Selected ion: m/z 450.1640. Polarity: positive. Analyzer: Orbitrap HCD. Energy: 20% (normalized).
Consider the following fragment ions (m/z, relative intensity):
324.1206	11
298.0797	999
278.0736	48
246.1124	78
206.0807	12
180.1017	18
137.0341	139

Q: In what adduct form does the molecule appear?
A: [M+H]+
Q: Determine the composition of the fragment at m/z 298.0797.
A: C13H11F3N3O2+
Q: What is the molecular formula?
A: C22H22F3N3O4
Q: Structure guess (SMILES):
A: C(F)(F)(F)c1ccccc1NC(=O)C1=C(C)NC(=O)NC1c1ccc(OCCOC)cc1
